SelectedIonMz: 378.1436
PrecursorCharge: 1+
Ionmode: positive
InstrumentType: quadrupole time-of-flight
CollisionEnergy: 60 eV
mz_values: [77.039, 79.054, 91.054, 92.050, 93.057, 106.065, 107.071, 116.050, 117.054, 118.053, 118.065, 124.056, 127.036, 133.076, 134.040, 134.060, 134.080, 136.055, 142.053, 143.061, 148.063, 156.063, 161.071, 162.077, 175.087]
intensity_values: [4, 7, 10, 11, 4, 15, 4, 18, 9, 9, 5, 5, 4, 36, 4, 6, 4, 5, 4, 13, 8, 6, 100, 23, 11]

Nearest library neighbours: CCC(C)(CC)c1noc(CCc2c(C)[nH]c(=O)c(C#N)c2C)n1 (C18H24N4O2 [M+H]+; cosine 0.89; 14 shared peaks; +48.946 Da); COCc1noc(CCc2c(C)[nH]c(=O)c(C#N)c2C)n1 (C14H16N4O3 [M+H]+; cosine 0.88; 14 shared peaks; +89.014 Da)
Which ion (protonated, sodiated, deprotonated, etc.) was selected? [M+H]+
Top-ranked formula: C19H18F3N3O2
Tentative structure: Cc1[nH]c(=O)c(C#N)c(C)c1CCC(=O)N(CC(F)F)c1ccccc1F
